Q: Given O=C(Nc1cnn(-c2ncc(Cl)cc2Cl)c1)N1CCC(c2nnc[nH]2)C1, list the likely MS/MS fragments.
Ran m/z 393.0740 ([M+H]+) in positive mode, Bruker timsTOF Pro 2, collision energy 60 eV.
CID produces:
227.9734;22%,201.9939;5%,198.9830;3%,174.9834;15%,172.9676;17%,165.0783;5%,145.9569;19% C5H2Cl2N+,139.0994;4% C6H11N4+,122.0724;100%,120.0566;16%,110.0723;19% C5H8N3+,109.9808;4% C5HClN+,109.0643;4%,108.0564;7% C5H6N3+,107.0490;12%,96.0562;3% C4H6N3+,95.0617;24% C5H7N2+,83.0489;5% C5H7O+,82.0413;7% C3H4N3+,78.0351;17% C5H4N+
CCS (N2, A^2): 196.1
